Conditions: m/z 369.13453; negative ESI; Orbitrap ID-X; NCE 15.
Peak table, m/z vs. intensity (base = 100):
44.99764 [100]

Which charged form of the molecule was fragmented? [M+HCOO]-. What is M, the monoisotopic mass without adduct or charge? 324.1368. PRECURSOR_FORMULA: C14H21N6O4S-. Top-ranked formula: C13H20N6O2S. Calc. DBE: 7. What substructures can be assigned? sulfonamide, piperidine, imidazole, pyrimidine. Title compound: N-methyl-N-[1-(7-methyl-7H-purin-6-yl)piperidin-4-yl]methanesulfonamide. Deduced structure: CN(C1CCN(c2ncnc3ncn(C)c23)CC1)S(C)(=O)=O.
